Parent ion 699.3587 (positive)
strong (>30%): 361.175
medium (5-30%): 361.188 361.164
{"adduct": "[2M+Na]+", "neutral_mass": "338.1855", "formula": "C18H22N6O", "instrument": "Bruker timsTOF Pro 2", "collision_energy": "20 eV", "ccs": "246.8"}
